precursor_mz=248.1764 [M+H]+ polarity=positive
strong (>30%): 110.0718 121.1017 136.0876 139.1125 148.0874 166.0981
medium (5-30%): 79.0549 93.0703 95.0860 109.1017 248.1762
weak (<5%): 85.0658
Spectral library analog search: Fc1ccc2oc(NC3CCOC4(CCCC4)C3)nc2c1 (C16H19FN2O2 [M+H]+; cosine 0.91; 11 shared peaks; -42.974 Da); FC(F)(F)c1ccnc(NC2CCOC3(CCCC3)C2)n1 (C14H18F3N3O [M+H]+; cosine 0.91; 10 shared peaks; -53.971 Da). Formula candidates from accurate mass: C11H22FN3O2 (-1.9 ppm), C14H21N3O (+2.7 ppm), C12H26NO2P (-4.0 ppm), C13H26ClNO (-4.7 ppm), C7H18FN9 (+8.9 ppm). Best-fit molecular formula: C14H21N3O. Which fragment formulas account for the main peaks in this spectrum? 166.0981 C8H12N3O+, 148.0874 C8H10N3+, 139.1125 C9H15O+, 136.0876 C7H10N3+, 110.0718 C5H8N3+. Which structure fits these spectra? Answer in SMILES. Cc1ccnc(NC2CCOC3(CCCC3)C2)n1. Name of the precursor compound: 4-methyl-N-{6-oxaspiro[4.5]decan-9-yl}pyrimidin-2-amine. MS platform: Bruker timsTOF Pro 2. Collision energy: 20 eV. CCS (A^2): 156.6.
